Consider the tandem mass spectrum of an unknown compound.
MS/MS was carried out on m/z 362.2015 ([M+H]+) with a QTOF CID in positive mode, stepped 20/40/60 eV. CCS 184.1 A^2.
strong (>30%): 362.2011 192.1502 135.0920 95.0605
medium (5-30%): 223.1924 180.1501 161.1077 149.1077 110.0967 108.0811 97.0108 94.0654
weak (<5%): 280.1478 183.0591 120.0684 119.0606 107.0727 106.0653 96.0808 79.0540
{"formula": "C18H27N5OS", "smiles": "C(=O)(NCc1ccsc1)N(C)CC1CCCN(C)C1c1cnn(C)c1"}
